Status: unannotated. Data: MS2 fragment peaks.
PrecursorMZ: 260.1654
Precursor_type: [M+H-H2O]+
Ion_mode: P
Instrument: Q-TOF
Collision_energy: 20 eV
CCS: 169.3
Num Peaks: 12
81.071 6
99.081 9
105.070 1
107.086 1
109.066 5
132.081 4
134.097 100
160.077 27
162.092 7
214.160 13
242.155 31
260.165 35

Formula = C16H23NO3
Smiles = Cc1cc(C)c(NC(=O)C2(O)CCCCC2)cc1CO
